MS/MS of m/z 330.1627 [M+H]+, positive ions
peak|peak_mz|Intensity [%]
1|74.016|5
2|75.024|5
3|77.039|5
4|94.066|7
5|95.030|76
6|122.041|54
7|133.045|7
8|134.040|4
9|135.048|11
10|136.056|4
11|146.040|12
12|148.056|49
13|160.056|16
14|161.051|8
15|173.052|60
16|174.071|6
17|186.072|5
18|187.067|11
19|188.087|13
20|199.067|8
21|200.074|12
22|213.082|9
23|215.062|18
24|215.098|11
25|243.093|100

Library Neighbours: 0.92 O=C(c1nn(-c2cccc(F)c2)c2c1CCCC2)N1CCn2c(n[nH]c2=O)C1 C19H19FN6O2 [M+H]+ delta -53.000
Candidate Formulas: C18H20FN3O2 (+4.5 ppm), C15H24ClF4N (+6.3 ppm), C15H21F6N (-7.3 ppm); 41 CHNOPSFCl formulas within 10 ppm
Formula: C18H20FN3O2
Fragments: 243.093 C14H12FN2O+; 173.052 C10H6FN2+; 95.030 C6H4F+
Diagnostic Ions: 77.039 = phenyl
Smiles: O=C(c1nn(-c2ccc(F)cc2)c2c1CCCC2)N1CCOCC1
Name: 1-(4-fluorophenyl)-3-(morpholine-4-carbonyl)-4,5,6,7-tetrahydro-1H-indazole
Instrument: Bruker timsTOF Pro 2
Collision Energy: 60 eV
Ccs: 178.0
